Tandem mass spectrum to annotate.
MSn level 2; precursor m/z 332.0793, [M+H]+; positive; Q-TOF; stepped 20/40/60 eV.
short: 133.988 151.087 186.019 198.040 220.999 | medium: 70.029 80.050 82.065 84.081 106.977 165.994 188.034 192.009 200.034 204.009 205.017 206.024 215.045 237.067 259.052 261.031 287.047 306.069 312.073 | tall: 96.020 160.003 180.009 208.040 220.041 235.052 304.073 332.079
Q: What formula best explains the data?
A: C12H12F3N5OS
Q: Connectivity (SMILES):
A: O=C(c1c[nH]nn1)N1CCCC(c2nc(C(F)(F)F)cs2)C1
